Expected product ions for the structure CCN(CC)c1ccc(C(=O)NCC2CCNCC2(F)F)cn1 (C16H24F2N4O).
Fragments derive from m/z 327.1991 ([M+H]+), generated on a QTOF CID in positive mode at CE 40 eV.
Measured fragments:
149.072 21 "C8H9N2O+"
166.098 3 "C8H12N3O+"
177.103 100 "C10H13N2O+"
206.130 10 "C11H16N3O+"
Ion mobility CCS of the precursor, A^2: 185.1
